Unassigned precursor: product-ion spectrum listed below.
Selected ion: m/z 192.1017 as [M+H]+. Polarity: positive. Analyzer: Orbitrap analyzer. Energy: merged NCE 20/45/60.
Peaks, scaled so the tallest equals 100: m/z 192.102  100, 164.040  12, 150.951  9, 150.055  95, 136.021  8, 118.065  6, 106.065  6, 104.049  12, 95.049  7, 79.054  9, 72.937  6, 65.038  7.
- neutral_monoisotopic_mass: 191.0946
- Peak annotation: 150.055 C8H8NO2+; 104.049 C7H6N+; 79.054 C6H7+
- Loss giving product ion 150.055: C3H6
- Best-fit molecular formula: C11H13NO2
- From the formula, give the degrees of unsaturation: 6
- Output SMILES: O=C(O)c1cccc(N2CCCC2)c1
